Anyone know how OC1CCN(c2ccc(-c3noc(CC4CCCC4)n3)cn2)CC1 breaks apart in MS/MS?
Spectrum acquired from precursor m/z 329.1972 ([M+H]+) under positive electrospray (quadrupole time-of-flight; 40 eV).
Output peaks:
strong (>30%): 257.140 283.156 311.187
medium (5-30%): 148.051 174.067 201.114 202.099 329.198
weak (<5%): 186.103
Ion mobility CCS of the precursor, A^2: 191.9
